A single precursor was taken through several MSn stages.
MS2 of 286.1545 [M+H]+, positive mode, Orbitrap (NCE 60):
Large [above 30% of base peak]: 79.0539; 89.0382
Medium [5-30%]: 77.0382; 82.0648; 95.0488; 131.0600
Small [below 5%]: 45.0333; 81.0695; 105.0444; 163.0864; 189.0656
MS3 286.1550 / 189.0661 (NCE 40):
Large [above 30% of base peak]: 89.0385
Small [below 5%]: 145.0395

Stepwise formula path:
C16H20N3O2+, minus C6H11N gives C10H9N2O2+
Q: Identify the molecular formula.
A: C16H19N3O2
Q: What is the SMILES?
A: COCc1ccc(-c2noc(C3CC(N)C4CC34)n2)cc1
